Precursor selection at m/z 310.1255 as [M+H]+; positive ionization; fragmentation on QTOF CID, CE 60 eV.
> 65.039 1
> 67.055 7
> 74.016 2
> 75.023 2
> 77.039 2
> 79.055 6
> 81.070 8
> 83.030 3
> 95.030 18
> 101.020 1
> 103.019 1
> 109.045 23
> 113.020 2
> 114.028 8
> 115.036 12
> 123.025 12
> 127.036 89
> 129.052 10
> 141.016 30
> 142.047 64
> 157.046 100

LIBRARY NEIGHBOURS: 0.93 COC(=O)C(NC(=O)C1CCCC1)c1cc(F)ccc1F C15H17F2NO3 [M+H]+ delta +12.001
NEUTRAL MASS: 309.1176
CANDIDATE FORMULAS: C7H19F3N5O3P (+1.5 ppm), C16H17F2NO3 (+1.9 ppm), C11H21ClFN5S (-2.6 ppm), C10H19N3O8 (+3.3 ppm), C9H20N5O5P (-6.4 ppm); 34 CHNOPSFCl formulas within 10 ppm
FORMULA: C16H17F2NO3
FRAGMENTS: 157.046 C8H7F2O+, 142.047 C7H6F2N+, 141.016 C7H3F2O+, 129.052 C7H7F2+, 127.036 C7H5F2+, 115.036 C6H5F2+, 114.028 C6H4F2+, 81.070 C6H9+
SMILES: COC(=O)C(NC(=O)CC1C=CCC1)c1cc(F)ccc1F
NAME: methyl 2-[2-(cyclopent-2-en-1-yl)acetamido]-2-(2,5-difluorophenyl)acetate
